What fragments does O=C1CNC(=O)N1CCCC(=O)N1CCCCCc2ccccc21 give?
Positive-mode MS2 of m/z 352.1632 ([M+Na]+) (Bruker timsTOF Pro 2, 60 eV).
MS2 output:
No.	m/z	relative abundance	assignment
1	89.039	100	C7H5+
2	149.060	14
3	121.066	13	C8H9O+
4	91.054	10	C7H7+
5	77.039	9	C6H5+
6	119.049	7
7	121.063	5	C6H10NaO+
8	63.023	4
